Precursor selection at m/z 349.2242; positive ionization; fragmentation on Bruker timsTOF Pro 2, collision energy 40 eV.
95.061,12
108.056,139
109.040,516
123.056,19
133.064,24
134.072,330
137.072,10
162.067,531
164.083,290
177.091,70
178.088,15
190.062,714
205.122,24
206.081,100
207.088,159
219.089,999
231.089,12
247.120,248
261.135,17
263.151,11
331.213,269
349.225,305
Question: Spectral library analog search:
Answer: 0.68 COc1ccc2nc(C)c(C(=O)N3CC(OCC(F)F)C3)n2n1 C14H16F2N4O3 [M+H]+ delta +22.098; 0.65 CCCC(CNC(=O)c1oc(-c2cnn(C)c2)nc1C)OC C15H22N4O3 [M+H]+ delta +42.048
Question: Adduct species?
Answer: [M+H]+
Question: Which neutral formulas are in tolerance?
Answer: C18H28N4O3 (+2.2 ppm), C16H33N2O4P (-2.5 ppm), C15H29F5N2O (-8.8 ppm), C14H24N10O (+10.0 ppm); 22 CHNOPSFCl formulas within 10 ppm
Question: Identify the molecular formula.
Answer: C18H28N4O3
Question: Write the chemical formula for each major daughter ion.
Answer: 331.213 C18H27N4O2+; 247.120 C12H15N4O2+; 219.089 C10H11N4O2+; 190.062 C9H8N3O2+; 164.083 C8H10N3O+; 162.067 C8H8N3O+; 134.072 C7H8N3+; 109.040 C5H5N2O+
Question: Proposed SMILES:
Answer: CCC(O)(CC)C(C)(C)CNC(=O)c1oc(-c2cnn(C)c2)nc1C
